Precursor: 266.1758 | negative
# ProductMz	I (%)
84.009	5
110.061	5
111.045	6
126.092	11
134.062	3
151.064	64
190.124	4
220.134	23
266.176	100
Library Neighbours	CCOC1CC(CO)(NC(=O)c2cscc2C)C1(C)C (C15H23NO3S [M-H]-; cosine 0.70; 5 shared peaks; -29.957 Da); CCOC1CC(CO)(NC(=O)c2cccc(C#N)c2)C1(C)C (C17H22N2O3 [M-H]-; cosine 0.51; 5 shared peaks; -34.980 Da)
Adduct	[M-H]-
Neutral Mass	267.1834
Formula	C15H25NO3
Smiles	CCOC1CC(CO)(NC(=O)C2CC=CC2)C1(C)C
Instrument	Bruker timsTOF Pro 2
Collision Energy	stepped 20/40/60 eV
Ccs	166.9
